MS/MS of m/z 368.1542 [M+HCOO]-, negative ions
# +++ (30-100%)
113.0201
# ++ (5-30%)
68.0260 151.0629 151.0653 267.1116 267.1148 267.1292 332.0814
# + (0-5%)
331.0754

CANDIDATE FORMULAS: C15H19F2N5O (+0.7 ppm), C10H19F6N5 (+4.7 ppm), C14H27Cl2N3O (+8.9 ppm), C13H21N7OS (+9.8 ppm); 28 CHNOPSFCl formulas within 10 ppm
FORMULA: C15H19F2N5O
SMILES: CC(c1ccc(F)c(F)c1)N(C)C(=O)NCCCn1cncn1
INSTRUMENT: Bruker timsTOF Pro 2
COLLISION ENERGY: 40 eV
CCS: 184.1
